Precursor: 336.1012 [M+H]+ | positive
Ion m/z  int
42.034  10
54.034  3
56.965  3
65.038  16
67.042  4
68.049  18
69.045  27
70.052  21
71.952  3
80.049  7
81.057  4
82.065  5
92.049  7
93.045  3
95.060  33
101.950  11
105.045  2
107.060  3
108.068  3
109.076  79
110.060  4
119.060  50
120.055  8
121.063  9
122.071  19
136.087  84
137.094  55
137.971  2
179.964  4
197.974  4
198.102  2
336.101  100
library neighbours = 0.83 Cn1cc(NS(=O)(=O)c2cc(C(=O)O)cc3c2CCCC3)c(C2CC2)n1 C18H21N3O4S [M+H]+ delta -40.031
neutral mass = 335.0940
formula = C15H17N3O4S
fragments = 137.094 C7H11N3+, 136.087 C7H10N3+, 119.060 C7H7N2+, 109.076 C6H9N2+, 95.060 C5H7N2+
smiles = Cn1cc(NS(=O)(=O)c2ccc(CC(=O)O)cc2)c(C2CC2)n1
instrument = Orbitrap ID-X, MSn scans merged into one pseudo-MS2
collision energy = NCE 20/30/40/60 merged
